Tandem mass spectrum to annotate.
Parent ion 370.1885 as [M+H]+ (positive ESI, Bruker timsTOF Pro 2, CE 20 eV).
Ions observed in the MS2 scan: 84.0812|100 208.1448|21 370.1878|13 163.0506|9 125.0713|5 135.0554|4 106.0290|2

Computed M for [M+H]+: 370.1885 - 1.0073 = 369.1812
For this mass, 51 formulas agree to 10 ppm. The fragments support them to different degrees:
C16H24FN5O4 0.0 ppm, 100%
C17H28N3O4P -1.4 ppm, 100%
C19H23N5O3 +3.1 ppm, 100%
Tie-break: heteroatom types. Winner C19H23N5O3 (+3.1 ppm, RDBE 11); runner-up C16H24FN5O4 needs more element kinds.
Fragment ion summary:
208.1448 C11H18N3O+, loss of C8H6N2O2
163.0506 C8H7N2O2+, loss of C11H17N3O
135.0554 C7H7N2O+, loss of C12H17N3O2
125.0713 C6H9N2O+, loss of C13H15N3O2
84.0812 C5H10N+, loss of C14H14N4O3; tetrahydropyridinium (piperidine type)
Record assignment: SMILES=O=C(NCC(=O)N1CCCCC1c1nnc(C2CCC2)o1)c1cccnc1; formula=C19H23N5O3
Stereo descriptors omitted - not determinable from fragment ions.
